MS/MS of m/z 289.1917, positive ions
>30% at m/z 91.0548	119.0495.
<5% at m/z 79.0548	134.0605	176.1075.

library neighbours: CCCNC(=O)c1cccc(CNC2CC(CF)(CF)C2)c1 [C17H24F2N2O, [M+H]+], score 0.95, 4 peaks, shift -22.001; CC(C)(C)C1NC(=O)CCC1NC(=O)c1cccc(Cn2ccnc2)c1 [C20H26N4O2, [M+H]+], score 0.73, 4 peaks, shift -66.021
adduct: [M+H]+
neutral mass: 288.1838
formula: C17H24N2O2
smiles: CCCNC(=O)c1cccc(CNC2CC3CCC2O3)c1
name: 3-[({7-oxabicyclo[2.2.1]heptan-2-yl}amino)methyl]-N-propylbenzamide
instrument: Bruker timsTOF Pro 2
collision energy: 40 eV
ccs: 181.8
